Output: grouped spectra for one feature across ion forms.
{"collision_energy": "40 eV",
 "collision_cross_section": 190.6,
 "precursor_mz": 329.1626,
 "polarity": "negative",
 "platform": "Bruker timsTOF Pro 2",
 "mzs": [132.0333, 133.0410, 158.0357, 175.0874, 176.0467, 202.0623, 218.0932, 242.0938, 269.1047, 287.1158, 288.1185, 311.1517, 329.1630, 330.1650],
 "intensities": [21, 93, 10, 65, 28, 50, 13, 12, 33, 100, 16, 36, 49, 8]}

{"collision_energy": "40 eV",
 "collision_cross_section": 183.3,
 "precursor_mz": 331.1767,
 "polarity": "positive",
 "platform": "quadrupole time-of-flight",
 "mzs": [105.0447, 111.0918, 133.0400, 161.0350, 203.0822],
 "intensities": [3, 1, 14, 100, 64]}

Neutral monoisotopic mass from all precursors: 330.1699 from 329.1626 as [M-H]-; 330.1694 from 331.1767 as [M+H]+.
Q: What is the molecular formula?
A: C17H22N4O3
Q: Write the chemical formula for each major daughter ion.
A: from the [M-H]- precursor, 311.1517 C17H19N4O2-; 287.1158 C14H15N4O3-; 202.0623 C10H8N3O2-; 175.0874 C10H11N2O-; 133.0410 C7H5N2O-
Q: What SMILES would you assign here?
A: CC(C)n1c(=O)[nH]c2ccc(C(=O)NC3CCC(C(N)=O)C3)cc21
